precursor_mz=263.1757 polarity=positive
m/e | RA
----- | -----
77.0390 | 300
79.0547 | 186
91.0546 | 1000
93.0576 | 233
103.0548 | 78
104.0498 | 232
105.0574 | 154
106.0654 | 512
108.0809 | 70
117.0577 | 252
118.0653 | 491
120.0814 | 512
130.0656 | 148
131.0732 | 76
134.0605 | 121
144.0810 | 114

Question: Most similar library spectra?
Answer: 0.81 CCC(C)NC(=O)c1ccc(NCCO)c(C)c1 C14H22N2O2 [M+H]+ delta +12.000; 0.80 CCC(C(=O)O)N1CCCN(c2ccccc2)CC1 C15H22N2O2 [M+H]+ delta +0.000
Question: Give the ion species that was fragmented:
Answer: [M+H]+
Question: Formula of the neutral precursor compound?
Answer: C15H22N2O2
Question: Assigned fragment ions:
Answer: 120.0814 C8H10N+, 118.0653 C8H8N+, 117.0577 C8H7N+, 106.0654 C7H8N+, 104.0498 C7H6N+, 91.0546 C7H7+, 79.0547 C6H7+, 77.0390 C6H5+
Question: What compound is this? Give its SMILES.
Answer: CNC(=O)c1cccc(NCCC2CCOC2)c1C
Question: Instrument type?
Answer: Bruker timsTOF Pro 2
Question: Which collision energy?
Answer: 60 eV
Question: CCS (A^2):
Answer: 166.0
